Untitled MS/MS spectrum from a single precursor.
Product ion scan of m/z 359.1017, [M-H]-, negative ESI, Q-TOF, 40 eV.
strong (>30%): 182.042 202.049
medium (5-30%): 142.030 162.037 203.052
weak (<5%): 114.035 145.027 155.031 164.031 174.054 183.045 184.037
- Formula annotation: C19H15F3N2O2
- What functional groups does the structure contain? amide, benzene ring, indole, trifluoromethyl
- Which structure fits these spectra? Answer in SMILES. O=C(Cc1c[nH]c2ccccc12)N1CCOc2ccc(C(F)(F)F)cc21
